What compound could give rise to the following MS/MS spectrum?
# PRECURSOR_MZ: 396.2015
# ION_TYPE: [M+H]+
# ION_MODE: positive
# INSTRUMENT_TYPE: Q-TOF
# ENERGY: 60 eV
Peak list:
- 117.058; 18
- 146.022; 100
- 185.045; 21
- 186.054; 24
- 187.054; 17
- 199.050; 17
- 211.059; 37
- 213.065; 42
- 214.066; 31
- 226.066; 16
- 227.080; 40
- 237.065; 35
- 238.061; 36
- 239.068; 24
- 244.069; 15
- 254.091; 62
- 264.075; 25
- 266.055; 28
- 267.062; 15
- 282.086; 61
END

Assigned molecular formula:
C19H24F3N5O
Compound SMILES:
CNCC1CCN(C(=O)c2cnn(-c3ccc(C(F)(F)F)cn3)c2C(C)C)C1
